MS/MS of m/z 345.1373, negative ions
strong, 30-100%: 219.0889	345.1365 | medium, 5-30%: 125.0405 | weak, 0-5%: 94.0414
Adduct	[M-H]-
Formula	C17H19FN4O3
Fragments	219.0889 C10H11N4O2-; 125.0405 C7H6FO-
Rdbe	10
Smiles	COc1cccc(C(=O)NC2CCOCC2Nc2ccncn2)c1F
Instrument	Bruker timsTOF Pro 2
Collision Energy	20 eV
Ccs	185.8
